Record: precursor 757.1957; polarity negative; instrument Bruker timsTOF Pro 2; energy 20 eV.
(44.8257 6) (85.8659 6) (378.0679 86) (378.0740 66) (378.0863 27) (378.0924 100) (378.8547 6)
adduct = [2M-H]-
neutral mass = 379.1024
formula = C17H21N3O3S2
